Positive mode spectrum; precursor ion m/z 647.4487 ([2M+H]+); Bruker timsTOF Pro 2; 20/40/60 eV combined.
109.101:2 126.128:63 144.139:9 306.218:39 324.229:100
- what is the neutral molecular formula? C17H29N3O3
- Give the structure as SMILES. Cc1noc(C)c1CCCNC(=O)N1CC(C)(C)OC(C)(C)C1
- Any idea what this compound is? N-[3-(3,5-dimethyl-1,2-oxazol-4-yl)propyl]-2,2,6,6-tetramethylmorpholine-4-carboxamide
